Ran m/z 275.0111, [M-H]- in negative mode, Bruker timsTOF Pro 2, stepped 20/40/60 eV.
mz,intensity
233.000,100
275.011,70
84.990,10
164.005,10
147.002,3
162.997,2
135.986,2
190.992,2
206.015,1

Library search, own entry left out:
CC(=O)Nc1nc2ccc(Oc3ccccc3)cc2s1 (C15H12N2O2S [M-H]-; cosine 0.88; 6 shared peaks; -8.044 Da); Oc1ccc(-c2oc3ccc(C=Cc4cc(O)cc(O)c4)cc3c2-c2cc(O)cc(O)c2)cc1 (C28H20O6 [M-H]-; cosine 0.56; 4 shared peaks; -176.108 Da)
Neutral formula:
C10H7F3N2O2S
In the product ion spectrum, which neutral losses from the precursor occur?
C2H2O (ketene) to 233.000
Structure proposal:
CC(=O)Nc1nc2ccc(OC(F)(F)F)cc2s1
